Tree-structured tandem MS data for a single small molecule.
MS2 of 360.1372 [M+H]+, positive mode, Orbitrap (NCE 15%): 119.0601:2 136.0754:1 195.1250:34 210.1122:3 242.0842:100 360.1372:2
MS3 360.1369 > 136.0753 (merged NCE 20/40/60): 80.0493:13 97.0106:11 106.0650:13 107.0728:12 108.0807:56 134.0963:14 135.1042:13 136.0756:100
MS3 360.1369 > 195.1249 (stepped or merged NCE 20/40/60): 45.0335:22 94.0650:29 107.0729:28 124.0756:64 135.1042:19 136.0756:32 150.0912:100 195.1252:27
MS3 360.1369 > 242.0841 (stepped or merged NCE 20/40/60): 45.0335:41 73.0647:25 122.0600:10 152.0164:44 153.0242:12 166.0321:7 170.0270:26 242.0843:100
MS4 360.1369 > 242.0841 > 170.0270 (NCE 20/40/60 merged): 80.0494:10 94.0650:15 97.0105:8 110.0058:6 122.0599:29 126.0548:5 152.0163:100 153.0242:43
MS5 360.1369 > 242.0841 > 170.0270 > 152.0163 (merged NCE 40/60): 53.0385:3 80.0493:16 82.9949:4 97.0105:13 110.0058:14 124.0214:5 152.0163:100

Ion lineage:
C18H22N3O3S+ -(C10H12N2O2S)-> C8H10NO+
C18H22N3O3S+ -(C7H5N2OS)-> C11H17NO2+
C18H22N3O3S+ -(C7H6N2)-> C11H16NO3S+ -(C4H8O)-> C7H8NO2S+ -(H2O)-> C7H6NOS+
Elemental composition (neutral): C18H21N3O3S
What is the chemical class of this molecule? Benzimidazoles / Sulfinylbenzimidazoles
Predicted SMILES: COCCCOc1ccnc(C[S+]([O-])c2nc3ccccc3[nH]2)c1C
What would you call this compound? Rabeprazole
